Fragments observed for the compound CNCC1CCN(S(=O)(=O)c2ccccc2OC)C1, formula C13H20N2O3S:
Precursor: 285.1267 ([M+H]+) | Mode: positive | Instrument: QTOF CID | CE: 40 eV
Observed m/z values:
```
77.039[999] = C6H5+
171.012[768] = C7H7O3S+
79.054[388] = C6H7+
123.044[286]
82.066[196] = C5H8N+
95.050[121] = C6H7O+
83.073[99] = C5H9N+
96.081[69] = C6H10N+
```
